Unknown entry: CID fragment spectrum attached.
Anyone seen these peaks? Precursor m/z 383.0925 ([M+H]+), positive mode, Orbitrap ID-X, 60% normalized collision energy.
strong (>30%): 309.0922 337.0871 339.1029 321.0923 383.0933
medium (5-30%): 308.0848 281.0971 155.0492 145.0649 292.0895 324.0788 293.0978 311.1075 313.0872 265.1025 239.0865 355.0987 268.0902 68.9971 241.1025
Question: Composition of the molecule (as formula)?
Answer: C24H14O5
Question: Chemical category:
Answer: Benzopyrans / 1-benzopyrans
Question: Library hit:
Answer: Resorcinolnaphthalein
Question: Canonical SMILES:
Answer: c1cc2c(cc1O)Oc1cc(O)ccc1C21OC(=O)c2cccc3cccc1c23
